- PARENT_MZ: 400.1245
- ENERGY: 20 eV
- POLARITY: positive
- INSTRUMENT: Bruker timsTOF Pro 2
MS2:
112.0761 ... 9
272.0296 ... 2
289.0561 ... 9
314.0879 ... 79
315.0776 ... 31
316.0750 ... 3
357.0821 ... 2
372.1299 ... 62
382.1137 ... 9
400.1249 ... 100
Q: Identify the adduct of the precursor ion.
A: [M+H]+
Q: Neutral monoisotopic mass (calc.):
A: 399.1165
Q: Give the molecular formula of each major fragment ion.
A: 382.1137 C19H17FN5OS+; 372.1299 C18H19FN5OS+; 314.0879 C15H13FN5S+; 289.0561 C13H10FN4OS+; 112.0761 C6H10NO+
Q: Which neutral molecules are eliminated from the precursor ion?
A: H2O (water) to 382.1137, CO (carbon monoxide) to 372.1299
Q: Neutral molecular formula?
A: C19H18FN5O2S
Q: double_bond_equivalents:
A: 13
Q: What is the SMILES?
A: n1c(C(=O)N2CCNC(=O)C2(C)C)nn(-c2ccc(F)cc2)c1-c1cccs1
